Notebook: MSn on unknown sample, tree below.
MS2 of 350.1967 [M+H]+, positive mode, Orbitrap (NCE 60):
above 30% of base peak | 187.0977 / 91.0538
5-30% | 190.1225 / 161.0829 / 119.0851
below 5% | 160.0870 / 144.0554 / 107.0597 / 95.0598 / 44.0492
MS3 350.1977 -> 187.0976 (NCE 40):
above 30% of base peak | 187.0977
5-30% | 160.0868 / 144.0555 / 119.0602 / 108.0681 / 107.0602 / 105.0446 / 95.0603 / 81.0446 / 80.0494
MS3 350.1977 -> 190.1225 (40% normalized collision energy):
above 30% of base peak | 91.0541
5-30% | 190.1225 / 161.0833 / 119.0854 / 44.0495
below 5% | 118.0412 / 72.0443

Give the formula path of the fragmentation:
C20H24N5O+ -(C10H13NO)-> C10H11N4+
C20H24N5O+ -(C8H8N4)-> C12H16NO+
1. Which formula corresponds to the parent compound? C20H23N5O
2. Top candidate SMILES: c1(-n2cccc2)ccc(NCCNC(=O)C(CC)c2ccccc2)nn1
